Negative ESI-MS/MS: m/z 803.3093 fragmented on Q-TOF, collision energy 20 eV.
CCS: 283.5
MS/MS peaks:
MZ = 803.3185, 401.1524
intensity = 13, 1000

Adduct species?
[2M-H]-
How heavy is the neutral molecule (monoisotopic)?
402.1580
Elemental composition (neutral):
C24H22N2O4
